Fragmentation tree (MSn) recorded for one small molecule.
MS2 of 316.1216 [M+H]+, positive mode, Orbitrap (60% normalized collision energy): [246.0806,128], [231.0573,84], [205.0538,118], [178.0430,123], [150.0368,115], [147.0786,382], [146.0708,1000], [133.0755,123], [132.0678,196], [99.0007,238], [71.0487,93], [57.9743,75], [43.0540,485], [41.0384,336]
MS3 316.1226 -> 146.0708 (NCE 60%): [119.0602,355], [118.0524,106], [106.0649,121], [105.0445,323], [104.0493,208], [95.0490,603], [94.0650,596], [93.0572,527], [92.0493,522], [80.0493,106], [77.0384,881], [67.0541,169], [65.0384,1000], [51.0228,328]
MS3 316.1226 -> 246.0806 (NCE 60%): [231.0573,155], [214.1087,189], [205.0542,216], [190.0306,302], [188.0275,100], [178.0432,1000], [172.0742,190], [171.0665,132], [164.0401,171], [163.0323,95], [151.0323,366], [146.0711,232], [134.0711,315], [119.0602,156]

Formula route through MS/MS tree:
C15H18N5OS+ -(C4H6O)-> C11H12N5S+
{"formula": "C15H17N5OS", "smiles": "Cc1cc(-c2nn3c(C)nnc3s2)ccc1NC(=O)C(C)C"}
